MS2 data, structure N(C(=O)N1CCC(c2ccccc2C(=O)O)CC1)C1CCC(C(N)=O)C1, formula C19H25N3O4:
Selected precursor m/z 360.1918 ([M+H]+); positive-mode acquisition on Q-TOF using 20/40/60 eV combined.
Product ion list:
strong (>30%): 206.1186 [C12H16NO2+]
medium (5-30%): 111.0926 [C6H11N2+] 117.0708 [C9H9+] 128.0629 [C10H8+] 138.0559 [C7H8NO2+] 143.0864 [C11H11+] 145.1021 [C11H13+] 155.0823 [C7H11N2O2+] 171.0819 [C12H11O+] 188.1083 [C12H14NO+] 232.0977 [C13H14NO3+] 360.1925 [C19H26N3O4+]
